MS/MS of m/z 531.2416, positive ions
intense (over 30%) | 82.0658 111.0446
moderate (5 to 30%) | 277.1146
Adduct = [2M+Na]+
Neutral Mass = 254.1267
Formula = C12H18N2O4
Fragments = 111.0446 C6H7O2+; 82.0658 C5H8N+
Name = 3-[(2S,4S)-4-methoxy-2-(methoxymethyl)pyrrolidine-1-carbonyl]-5-methyl-1,2-oxazole
Smiles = c1c(C(=O)N2CC(OC)CC2COC)noc1C
Instrument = Bruker timsTOF Pro 2
Collision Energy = 60 eV
Ccs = 230.1
